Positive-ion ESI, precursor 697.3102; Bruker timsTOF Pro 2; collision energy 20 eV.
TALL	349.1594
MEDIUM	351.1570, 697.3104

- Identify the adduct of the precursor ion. [2M+H]+
- What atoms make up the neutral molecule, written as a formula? C18H24N2O3S
